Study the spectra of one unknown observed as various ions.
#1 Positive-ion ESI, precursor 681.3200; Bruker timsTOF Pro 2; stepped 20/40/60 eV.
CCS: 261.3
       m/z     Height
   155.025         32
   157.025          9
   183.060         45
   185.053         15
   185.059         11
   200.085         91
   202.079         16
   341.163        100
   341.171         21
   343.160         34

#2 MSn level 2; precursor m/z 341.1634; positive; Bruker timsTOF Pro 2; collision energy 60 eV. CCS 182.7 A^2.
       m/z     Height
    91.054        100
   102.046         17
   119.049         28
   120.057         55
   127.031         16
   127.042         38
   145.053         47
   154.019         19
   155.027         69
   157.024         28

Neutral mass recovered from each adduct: 340.1564 from 681.3200 as [2M+H]+, 340.1561 from 341.1634 as [M+H]+.
Formula: C17H25ClN2O3
Fragments: from the [2M+H]+ precursor, 341.163 C17H26ClN2O3+, 200.085 C10H15ClNO+, 155.025 C8H8ClO+
Smiles: CCOc1ccc(Cl)cc1CCNC(=O)NC1CCC(O)CC1
